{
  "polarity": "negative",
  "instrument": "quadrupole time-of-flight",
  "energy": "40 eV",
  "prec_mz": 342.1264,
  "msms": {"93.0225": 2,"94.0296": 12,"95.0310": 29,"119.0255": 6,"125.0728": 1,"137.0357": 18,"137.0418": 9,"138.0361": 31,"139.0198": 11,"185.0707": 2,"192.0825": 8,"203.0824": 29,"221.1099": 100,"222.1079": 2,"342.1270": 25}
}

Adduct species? [M-H]-
So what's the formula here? C18H18FN3O3
Identify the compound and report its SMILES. O=C(NC1CCN(C(=O)c2cccnc2O)CC1)c1ccc(F)cc1
